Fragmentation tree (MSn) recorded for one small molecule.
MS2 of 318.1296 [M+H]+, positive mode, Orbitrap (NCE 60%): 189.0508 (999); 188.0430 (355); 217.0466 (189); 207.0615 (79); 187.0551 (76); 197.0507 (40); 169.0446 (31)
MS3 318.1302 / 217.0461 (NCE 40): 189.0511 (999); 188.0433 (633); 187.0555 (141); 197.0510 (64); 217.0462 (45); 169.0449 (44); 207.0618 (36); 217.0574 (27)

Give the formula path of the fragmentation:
C18H18F2NO2+, minus C5H11NO gives C13H7F2O+
1. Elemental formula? C18H17F2NO2
2. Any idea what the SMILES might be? O=C(c1cccc(-c2c(F)cccc2F)c1)N1CCCC(O)C1
